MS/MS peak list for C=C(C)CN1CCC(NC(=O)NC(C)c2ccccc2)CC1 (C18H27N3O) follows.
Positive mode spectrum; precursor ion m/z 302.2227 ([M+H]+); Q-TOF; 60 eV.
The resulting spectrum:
major (over 30%) | 105.0705 [C8H9+]
moderate (5 to 30%) | 77.0389 [C6H5+] 79.0547 [C6H7+] 82.0659 [C5H8N+] 84.0811 [C5H10N+] 103.0547 [C8H7+] 108.0814 [C7H10N+] 138.1281 [C9H16N+]
minor (up to 5%) | 110.0962 [C7H12N+] 125.0715 [C6H9N2O+] 136.1117 [C9H14N+]
CCS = 175.0
